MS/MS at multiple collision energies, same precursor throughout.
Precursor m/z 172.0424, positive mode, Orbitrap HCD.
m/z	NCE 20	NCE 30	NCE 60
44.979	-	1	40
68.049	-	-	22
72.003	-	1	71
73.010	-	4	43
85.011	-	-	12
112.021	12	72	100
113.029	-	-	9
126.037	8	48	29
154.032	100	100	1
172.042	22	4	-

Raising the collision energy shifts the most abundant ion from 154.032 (C7H8NOS+) to 112.021 (C5H6NS+).
Question: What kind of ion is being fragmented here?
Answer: [M+H]+
Question: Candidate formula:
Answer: C7H9NO2S
Question: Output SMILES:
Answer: Cc1csc(CCC(=O)O)n1
Question: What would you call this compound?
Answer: 3-(4-methyl-1,3-thiazol-2-yl)propanoic acid
